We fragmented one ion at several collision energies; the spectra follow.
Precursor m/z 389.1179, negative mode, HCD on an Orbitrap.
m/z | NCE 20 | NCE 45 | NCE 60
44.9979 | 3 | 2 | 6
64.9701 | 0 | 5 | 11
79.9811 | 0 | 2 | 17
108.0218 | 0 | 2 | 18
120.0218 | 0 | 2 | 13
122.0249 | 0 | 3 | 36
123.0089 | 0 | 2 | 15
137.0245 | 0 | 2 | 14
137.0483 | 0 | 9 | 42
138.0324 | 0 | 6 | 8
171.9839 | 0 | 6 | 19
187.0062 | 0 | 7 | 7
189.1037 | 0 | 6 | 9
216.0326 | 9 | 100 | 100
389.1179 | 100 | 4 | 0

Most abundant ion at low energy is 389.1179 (C19H21N2O5S-); at high energy it is 216.0326 (C8H10NO4S-).
- Precursor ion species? [M-H]-
- Give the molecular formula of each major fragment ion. 216.0326 C8H10NO4S-, 120.0218 C7H4O2-, 79.9811 H2NO2S-, 64.9701 HO2S-
- What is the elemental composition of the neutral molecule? C19H22N2O5S
- SMILES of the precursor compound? COc1ccc(OC)c(S(=O)(=O)NCC2CC(=O)N(c3ccccc3)C2)c1
